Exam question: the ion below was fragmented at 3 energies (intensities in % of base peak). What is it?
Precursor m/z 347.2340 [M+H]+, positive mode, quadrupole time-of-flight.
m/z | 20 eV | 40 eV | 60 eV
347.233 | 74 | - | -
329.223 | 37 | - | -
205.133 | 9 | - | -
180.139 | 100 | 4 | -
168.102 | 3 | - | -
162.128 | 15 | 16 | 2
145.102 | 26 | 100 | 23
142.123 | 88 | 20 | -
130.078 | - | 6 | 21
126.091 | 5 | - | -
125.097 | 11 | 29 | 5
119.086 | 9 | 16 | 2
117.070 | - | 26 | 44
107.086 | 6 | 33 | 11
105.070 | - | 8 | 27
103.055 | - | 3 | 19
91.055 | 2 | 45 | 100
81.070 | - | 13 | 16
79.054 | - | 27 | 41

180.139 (C11H18NO+) is most intense at low collision energy but is overtaken by 91.055 (C7H7+) at high collision energy.
FRAGMENTS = 329.223 C20H29N2O2+; 180.139 C11H18NO+; 162.128 C11H16N+; 145.102 C11H13+; 142.123 C8H16NO+; 130.078 C10H10+; 125.097 C8H13O+; 119.086 C9H11+
FORMULA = C20H30N2O3
SMILES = CC(O)CC(CNC(=O)NC1CCCC2OCCC12)c1ccccc1
